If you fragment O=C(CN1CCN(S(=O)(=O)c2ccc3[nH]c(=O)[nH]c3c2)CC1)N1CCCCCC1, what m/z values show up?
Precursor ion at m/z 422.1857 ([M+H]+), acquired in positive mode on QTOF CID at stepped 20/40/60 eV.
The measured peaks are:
83.0605	2	C4H7N2+
97.0762	25	C5H9N2+
99.0918	8	C5H11N2+
133.0401	16	C7H5N2O+
147.0559	14
149.0351	5
197.0022	4	C7H5N2O3S+
295.0867	100	C12H15N4O3S+
297.0848	7
422.1866	85	C19H28N5O4S+
CCS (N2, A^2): 211.4
